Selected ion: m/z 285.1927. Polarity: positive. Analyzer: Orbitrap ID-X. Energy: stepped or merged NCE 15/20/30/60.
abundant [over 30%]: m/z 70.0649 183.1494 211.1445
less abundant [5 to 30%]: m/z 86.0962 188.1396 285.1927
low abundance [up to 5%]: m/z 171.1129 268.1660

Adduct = [M+H]+
Candidate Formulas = C10H25FN4O4 (-2.0 ppm), C13H24N4O3 (+2.1 ppm), C11H26F2N4S (+2.8 ppm)
Formula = C13H24N4O3
Fragments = 211.1445 C11H19N2O2+; 188.1396 C8H18N3O2+; 183.1494 C10H19N2O+; 86.0962 C5H12N+; 70.0649 C4H8N+
Diagnostic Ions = 86.0962 = leucine/isoleucine immonium; 70.0649 = pyrrolinium (proline/pyrrolidine immonium)
Class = Amino acids, peptides, and analogues
Name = Melanostatin
Smiles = CC(C)CC(NC(=O)C1CCCN1)C(=O)NCC(N)=O
Reported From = Streptomyces clavifer
